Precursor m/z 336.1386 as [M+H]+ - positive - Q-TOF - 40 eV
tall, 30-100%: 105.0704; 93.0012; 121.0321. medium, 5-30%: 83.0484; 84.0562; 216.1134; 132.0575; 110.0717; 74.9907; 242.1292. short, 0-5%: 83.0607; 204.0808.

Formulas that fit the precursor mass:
C8H23ClFN7O2S (+2.0 ppm), C16H21N3O3S (+2.9 ppm), C13H25ClF3NOS (+4.7 ppm), C13H25N3O3S2 (-7.2 ppm), C13H23ClFN5S (-10.0 ppm); 58 CHNOPSFCl formulas within 10 ppm
What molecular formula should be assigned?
C16H21N3O3S
Fragmentation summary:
216.1134 C12H14N3O+, 121.0321 C4H9O2S+, 105.0704 C8H9+, 93.0012 C2H5O2S+, 84.0562 C3H6N3+
Molecular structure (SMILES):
CCS(=O)(=O)CCn1cc(NC(=O)Cc2ccccc2C)cn1
